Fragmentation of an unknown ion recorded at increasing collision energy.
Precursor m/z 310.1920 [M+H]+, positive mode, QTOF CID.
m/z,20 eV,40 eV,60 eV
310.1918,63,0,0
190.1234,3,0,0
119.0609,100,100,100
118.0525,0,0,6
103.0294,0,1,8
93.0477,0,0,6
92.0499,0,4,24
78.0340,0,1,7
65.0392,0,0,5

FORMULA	C19H23N3O
SMILES	Cn1cc(CN2CCC(c3ccccc3)C(CO)C2)cc1C#N
NAME	4-{[(3R,4R)-3-(hydroxymethyl)-4-phenylpiperidin-1-yl]methyl}-1-methyl-1H-pyrrole-2-carbonitrile
